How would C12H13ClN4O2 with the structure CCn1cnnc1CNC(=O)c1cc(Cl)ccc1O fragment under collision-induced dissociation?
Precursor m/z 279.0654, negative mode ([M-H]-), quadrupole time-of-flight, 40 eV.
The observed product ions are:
126.996;100 (C6H4ClO-),170.002;42 (C7H5ClNO2-),125.988;19,95.036;12 (C3H3N4-),151.991;7 (C7H3ClNO-),91.019;7 (C6H3O-),
153.981;6,279.066;5 (C12H12ClN4O2-),182.001;4 (C8H5ClNO2-),69.046;4,154.989;3 (C7H4ClO2-),250.027;3 (C10H7ClN4O2-)
Collision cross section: 161.1
